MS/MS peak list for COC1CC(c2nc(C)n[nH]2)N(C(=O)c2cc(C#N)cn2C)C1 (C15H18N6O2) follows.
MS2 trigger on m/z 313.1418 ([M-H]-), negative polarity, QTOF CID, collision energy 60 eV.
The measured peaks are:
peak_mz;height;ion
91.031;1.00;C5H3N2-
92.052;0.04;C6H6N-
103.028;0.05;
103.031;0.37;C6H3N2-
105.046;0.28;C6H5N2-
106.040;0.03;C5H4N3-
108.059;0.09;
120.057;0.40;C6H6N3-
122.071;0.03;C6H8N3-
132.057;0.06;C7H6N3-
Collision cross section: 174.5
